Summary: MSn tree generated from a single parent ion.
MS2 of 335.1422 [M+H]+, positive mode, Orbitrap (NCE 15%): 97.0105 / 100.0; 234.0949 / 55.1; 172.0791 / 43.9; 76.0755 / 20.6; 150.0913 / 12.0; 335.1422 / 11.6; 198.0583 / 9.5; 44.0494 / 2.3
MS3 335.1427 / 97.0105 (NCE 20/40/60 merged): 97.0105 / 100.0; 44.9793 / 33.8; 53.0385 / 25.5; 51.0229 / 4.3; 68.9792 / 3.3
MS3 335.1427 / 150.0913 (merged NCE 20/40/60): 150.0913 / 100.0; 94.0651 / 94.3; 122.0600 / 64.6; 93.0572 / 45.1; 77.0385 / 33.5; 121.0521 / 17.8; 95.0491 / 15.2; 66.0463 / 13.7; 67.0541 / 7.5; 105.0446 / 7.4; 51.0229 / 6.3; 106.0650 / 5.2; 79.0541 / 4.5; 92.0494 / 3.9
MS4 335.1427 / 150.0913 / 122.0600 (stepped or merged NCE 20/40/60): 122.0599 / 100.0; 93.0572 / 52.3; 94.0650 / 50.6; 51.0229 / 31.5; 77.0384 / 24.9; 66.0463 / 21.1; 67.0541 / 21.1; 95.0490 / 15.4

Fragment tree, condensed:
C17H23N2O3S+, minus C12H18N2O3 gives C5H5S+
{"formula": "C17H22N2O3S", "smiles": "CCOc1ccccc1NC(=O)N(CCOC)Cc1ccsc1"}
